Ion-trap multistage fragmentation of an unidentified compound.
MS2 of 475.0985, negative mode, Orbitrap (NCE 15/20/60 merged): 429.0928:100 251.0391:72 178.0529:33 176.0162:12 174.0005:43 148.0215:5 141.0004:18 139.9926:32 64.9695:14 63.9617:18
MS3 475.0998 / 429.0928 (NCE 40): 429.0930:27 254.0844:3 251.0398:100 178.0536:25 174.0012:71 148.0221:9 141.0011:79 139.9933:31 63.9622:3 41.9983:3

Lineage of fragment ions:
C22H23N2O6S2-, minus CH2O2 gives C21H21N2O4S2-
Q: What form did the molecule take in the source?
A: [M+HCOO]-
Q: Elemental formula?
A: C21H22N2O4S2
Q: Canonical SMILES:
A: CN(CC1CCCO1)S(=O)(=O)c1ccc(C(=O)Nc2ccc3sccc3c2)cc1
